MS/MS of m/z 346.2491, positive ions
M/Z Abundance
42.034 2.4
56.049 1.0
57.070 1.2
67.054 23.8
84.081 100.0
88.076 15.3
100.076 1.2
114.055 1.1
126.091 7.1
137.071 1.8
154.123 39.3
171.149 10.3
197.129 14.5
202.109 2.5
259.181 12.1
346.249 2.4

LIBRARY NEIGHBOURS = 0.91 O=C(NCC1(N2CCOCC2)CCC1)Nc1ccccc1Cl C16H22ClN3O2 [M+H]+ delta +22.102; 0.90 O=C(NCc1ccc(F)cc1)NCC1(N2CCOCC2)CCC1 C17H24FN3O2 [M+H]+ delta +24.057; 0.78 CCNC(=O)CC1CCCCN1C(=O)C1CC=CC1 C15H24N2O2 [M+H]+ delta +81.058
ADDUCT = [M+H]+
CANDIDATE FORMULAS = C20H31N3O2 (+0.6 ppm), C13H31N9S (-1.4 ppm), C17H32FN3O3 (-2.7 ppm), C15H31F4N3O (+4.3 ppm); 8 CHNOPSFCl formulas within 5 ppm
FORMULA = C20H31N3O2
FRAGMENTS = 259.181 C16H23N2O+; 197.129 C10H17N2O2+; 171.149 C9H19N2O+; 154.123 C9H16NO+; 126.091 C7H12NO+; 88.076 C4H10NO+; 84.081 C5H10N+; 67.054 C5H7+
NEUTRAL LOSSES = C4H9NO (morpholine) to 259.181
SMILES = CC(C)(C)c1ccc(NC(=O)NCC2(N3CCOCC3)CCC2)cc1
INSTRUMENT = Orbitrap ID-X
COLLISION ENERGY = 45% (normalized)
